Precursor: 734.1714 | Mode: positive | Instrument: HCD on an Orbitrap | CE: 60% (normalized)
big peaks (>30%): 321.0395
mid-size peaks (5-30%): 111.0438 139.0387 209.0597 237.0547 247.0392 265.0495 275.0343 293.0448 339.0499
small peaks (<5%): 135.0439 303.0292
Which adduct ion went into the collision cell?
[M+NH4]+
Mass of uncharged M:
716.1377
Anyone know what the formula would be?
C36H28O16
What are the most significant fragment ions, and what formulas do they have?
321.0395 C18H9O6+, 293.0448 C17H9O5+, 265.0495 C16H9O4+
Compound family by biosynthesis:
Shikimates and Phenylpropanoids > Lignans > Neolignans
Name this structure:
Schizotenuin A
Assigned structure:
O=C(C=Cc1cc(O)c2oc(-c3ccc(O)c(O)c3)c(C(=O)OC(Cc3ccc(O)c(O)c3)C(=O)O)c2c1)OC(Cc1ccc(O)c(O)c1)C(=O)O
